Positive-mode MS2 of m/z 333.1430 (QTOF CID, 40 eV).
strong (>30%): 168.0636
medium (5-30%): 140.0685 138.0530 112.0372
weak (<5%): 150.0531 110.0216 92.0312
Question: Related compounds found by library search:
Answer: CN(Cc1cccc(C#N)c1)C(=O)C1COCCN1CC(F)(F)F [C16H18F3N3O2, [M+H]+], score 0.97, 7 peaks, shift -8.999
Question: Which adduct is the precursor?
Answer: [M+H]+
Question: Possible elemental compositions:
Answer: C13H24F3O4P (-2.1 ppm), C15H19F3N2O3 (+2.8 ppm), C10H20ClF3N6O (+5.4 ppm), C8H25ClN8S2 (+7.6 ppm), C13H27F2O3PS (-8.8 ppm); 61 CHNOPSFCl formulas within 10 ppm
Question: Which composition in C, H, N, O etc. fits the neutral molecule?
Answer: C15H19F3N2O3
Question: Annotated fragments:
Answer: 168.0636 C6H9F3NO+; 150.0531 C6H7F3N+; 140.0685 C5H9F3N+; 138.0530 C5H7F3N+; 112.0372 C3H5F3N+
Question: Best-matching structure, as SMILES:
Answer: CCc1ccc(O)c(NC(=O)C2COCCN2CC(F)(F)F)c1
